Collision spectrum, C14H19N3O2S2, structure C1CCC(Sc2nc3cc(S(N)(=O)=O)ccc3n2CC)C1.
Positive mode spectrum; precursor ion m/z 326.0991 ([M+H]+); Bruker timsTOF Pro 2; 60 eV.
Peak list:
-----
150.025;1.00
230.005;0.22
149.018;0.15
178.057;0.13
152.022;0.06
163.033;0.04
177.048;0.04
106.053;0.03
224.050;0.03
118.053;0.03
117.045;0.03
232.001;0.03
-----
Collision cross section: 179.5
